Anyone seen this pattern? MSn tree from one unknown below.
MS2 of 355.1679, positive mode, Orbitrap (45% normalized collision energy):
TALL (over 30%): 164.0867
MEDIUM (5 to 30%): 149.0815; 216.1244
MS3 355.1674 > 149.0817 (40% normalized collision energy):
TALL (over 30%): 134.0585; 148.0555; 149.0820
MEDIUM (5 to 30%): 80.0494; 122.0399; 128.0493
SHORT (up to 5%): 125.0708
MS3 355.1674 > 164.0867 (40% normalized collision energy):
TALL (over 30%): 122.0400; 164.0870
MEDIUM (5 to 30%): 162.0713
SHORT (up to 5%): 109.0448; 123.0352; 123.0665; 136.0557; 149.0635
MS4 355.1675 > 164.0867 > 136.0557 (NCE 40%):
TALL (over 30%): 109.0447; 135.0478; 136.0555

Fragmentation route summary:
C18H20FN6O+ -(C11H11FN2O)-> C7H9N4+
C18H20FN6O+ -(C8H9N5O)-> C10H11FN+ -(C2H4)-> C8H7FN+
ADDUCT	[M+H]+
FORMULA	C18H19FN6O
SMILES	CCc1cc(NC2CCCN(c3ccccc3F)C2=O)n2ncnc2n1
NAME	3-({5-ethyl-[1,2,4]triazolo[1,5-a]pyrimidin-7-yl}amino)-1-(2-fluorophenyl)piperidin-2-one
